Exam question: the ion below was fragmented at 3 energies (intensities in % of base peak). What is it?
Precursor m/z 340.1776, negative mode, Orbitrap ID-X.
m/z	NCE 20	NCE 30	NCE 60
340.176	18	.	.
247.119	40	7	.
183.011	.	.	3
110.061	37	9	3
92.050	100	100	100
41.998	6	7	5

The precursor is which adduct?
[M-H]-
Which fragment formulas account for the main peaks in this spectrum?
247.119 C12H15N4O2-; 110.061 C6H8NO-; 92.050 C6H6N-
MolecularFormula:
C18H23N5O2
Suggested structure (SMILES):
C1C(C(=O)N(C)c2cnn(C)c2)CCCN1C(=O)Nc1ccccc1
Putative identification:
N3-methyl-N3-(1-methyl-1H-pyrazol-4-yl)-N1-phenylpiperidine-1,3-dicarboxamide
